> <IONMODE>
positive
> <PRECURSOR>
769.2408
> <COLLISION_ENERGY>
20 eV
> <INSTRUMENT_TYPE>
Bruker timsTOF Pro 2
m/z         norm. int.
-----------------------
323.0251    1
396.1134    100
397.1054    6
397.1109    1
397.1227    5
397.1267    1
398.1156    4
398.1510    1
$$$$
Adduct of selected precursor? [2M+Na]+
Molecular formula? C14H23N5O3S2
Precursor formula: C28H46N10NaO6S4+
What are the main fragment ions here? 396.1134 C14H23N5NaO3S2+
